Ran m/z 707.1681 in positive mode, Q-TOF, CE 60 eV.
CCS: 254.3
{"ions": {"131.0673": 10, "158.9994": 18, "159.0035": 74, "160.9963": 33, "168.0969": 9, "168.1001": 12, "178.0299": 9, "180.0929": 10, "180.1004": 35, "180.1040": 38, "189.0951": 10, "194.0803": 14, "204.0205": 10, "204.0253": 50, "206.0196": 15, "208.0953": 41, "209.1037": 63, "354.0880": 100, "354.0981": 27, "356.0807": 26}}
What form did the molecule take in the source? [2M+H]+
Top-ranked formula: C15H16ClF4NO2
What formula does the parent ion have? C30H33Cl2F8N2O4+
Compound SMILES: O=C(COc1ccc(F)cc1Cl)NC1CCCCC1C(F)(F)F
Compound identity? 2-(2-chloro-4-fluorophenoxy)-N-[2-(trifluoromethyl)cyclohexyl]acetamide
